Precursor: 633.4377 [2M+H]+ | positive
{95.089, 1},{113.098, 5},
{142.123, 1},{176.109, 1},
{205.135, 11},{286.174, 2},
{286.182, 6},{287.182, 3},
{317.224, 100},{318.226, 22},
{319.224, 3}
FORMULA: C19H28N2O2
FRAGMENTS: 317.224 C19H29N2O2+, 286.182 C18H24NO2+, 205.135 C12H17N2O+
SMILES: CC(NCC1CC(=O)N(C)C1c1ccccc1)C1CCOCC1
INSTRUMENT: Bruker timsTOF Pro 2
COLLISION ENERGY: 40 eV
CCS: 255.8
